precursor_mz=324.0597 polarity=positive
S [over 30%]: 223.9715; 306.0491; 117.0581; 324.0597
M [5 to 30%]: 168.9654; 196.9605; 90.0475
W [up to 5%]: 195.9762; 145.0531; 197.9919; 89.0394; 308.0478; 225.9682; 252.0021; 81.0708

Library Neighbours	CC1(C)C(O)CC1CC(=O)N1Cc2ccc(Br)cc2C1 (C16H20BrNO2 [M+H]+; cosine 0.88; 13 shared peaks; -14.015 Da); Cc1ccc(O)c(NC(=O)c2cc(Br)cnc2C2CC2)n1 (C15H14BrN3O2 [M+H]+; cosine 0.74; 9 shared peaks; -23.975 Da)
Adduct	[M+H]+
Formula	C15H18BrNO2
Fragments	306.0491 C15H17BrNO+, 223.9715 C9H7BrNO+, 117.0581 C8H7N+
Smiles	O=C(C1CCCC(O)C1)N1Cc2ccc(Br)cc2C1
Instrument	Bruker timsTOF Pro 2
Collision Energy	20/40/60 eV combined
Ccs	168.3
